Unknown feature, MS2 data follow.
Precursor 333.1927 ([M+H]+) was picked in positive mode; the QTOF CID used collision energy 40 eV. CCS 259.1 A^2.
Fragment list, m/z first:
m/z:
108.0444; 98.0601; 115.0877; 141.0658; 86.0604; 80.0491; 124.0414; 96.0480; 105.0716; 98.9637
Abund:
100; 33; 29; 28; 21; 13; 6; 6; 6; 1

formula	C17H24N4O3
smiles	NC(=O)C1CCN(C(=O)NCc2cccnc2OC2CCCC2)C1
